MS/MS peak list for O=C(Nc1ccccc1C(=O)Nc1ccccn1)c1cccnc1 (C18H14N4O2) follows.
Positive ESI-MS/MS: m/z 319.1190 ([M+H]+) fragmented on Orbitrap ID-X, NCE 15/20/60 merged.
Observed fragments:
peaks = {78.034: 147, 95.060: 866, 96.044: 104, 106.028: 681, 146.023: 229, 198.055: 60, 206.071: 37, 225.066: 999, 301.108: 167, 319.119: 107}
